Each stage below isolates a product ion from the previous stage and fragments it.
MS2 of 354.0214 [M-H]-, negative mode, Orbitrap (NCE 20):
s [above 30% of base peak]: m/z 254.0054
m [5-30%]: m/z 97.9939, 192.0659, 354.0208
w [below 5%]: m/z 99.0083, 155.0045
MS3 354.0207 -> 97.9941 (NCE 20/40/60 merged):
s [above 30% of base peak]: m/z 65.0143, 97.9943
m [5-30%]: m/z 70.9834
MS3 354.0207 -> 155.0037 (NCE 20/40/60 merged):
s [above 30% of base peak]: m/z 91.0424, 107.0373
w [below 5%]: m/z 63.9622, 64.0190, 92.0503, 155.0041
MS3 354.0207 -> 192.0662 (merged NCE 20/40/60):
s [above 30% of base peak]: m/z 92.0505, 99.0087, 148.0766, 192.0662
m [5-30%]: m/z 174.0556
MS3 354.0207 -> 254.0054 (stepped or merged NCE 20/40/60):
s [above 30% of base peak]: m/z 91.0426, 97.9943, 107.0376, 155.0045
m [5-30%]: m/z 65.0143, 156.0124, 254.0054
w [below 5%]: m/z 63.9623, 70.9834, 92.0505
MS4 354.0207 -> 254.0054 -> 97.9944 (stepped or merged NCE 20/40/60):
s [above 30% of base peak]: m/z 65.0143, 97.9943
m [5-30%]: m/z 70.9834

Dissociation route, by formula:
C13H12N3O5S2- -(C10H10NO5S)-> C3H2N2S-
C13H12N3O5S2- -(C7H7N2O3S)-> C6H5NO2S-
C13H12N3O5S2- -(C3H2N2O2S2)-> C10H10NO3-
C13H12N3O5S2- -(C4H4O3)-> C9H8N3O2S2- -(C6H6NO2S)-> C3H2N2S-
Q: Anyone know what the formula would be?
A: C13H13N3O5S2
Q: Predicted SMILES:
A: c1cc(NC(=O)CCC(=O)O)ccc1S(=O)(=O)Nc1nccs1
Q: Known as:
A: succinylsulfathiazole
